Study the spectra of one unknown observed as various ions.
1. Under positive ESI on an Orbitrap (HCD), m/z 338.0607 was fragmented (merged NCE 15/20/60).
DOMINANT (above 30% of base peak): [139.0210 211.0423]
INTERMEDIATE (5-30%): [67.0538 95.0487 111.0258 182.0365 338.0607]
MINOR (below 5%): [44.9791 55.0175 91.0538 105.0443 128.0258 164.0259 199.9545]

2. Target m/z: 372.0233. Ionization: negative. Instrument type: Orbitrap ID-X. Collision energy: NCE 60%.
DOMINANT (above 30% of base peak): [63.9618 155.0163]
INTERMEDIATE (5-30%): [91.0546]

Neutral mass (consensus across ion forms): 337.0534 from 338.0607 as [M+H]+, 337.0539 from 372.0233 as [M+Cl]-
Question: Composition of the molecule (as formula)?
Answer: C16H16ClNO3S
Question: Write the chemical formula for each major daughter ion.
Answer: from the [M+Cl]- precursor, 91.0546 C7H7-, 63.9618 O2S-
Question: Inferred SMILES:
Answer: Cc1ccc(S(=O)(=O)CCC(=O)Nc2ccc(Cl)cc2)cc1
